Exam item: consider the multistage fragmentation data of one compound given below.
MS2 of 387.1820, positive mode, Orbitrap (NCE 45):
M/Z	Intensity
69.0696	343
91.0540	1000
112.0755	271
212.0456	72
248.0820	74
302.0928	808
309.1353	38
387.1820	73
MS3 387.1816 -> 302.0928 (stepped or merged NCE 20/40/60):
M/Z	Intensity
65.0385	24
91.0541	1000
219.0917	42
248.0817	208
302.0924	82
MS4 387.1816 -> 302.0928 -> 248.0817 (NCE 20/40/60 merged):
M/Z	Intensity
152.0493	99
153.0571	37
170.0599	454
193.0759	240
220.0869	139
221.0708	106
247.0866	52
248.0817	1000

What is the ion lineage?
C23H23N4O2+ -(C5H11N)-> C18H12N3O2+
1. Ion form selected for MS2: [M+H]+
2. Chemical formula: C23H22N4O2
3. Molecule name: 5-BENZYL-7-(PIPERIDINE-1-CARBONYL)-4H,5H-PYRAZOLO[1,5-A]QUINOXALIN-4-ONE
4. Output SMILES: O=C(c1ccc2c(c1)n(Cc1ccccc1)c(=O)c1ccnn12)N1CCCCC1
